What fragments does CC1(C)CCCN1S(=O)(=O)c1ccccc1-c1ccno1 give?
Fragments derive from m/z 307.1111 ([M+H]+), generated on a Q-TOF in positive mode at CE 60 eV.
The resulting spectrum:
153.001:9[C7H5O2S+] 135.997:5 125.007:4[C6H5OS+] 116.050:28[C8H6N+] 109.011:7 108.003:3 101.039:5 97.011:15[C5H5S+] 90.034:3 89.039:100 84.082:12[C5H10N+] 83.087:3[C6H11+] 81.070:2[C6H9+]
Ion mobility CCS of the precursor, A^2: 157.9
